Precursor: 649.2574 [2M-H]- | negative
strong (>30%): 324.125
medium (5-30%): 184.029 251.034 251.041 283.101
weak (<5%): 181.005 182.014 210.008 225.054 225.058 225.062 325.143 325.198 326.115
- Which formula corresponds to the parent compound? C12H19N7O2S
- Precursor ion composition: C24H37N14O4S2-
- For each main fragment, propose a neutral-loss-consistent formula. 184.029 C5H6N5OS-
- Deduced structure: Cc1nn2c(SCCNC(=O)NC(C)(C)C)nnc2nc1O
- MS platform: Bruker timsTOF Pro 2
- CE: 40 eV
- CCS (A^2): 240.9
